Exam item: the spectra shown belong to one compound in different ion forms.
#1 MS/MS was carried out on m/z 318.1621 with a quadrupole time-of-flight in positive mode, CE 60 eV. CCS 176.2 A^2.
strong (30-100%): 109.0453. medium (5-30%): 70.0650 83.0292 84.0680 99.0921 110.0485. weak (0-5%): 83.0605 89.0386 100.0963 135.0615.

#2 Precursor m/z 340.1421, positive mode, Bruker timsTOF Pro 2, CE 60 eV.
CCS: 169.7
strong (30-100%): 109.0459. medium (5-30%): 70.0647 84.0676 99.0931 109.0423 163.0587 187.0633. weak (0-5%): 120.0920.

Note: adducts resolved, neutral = 317.1548 from 318.1621 as [M+H]+, 317.1529 from 340.1421 as [M+Na]+.
Formula: C17H20FN3O2
Fragments: from the [M+H]+ precursor, 109.0453 C7H6F+; 99.0921 C5H11N2+; 84.0680 C4H8N2+; 70.0650 C4H8N+
Name: 2-(4-fluorophenyl)-1-{4-[(5-methyl-1,2-oxazol-3-yl)methyl]piperazin-1-yl}ethan-1-one
Smiles: Cc1cc(CN2CCN(C(=O)Cc3ccc(F)cc3)CC2)no1
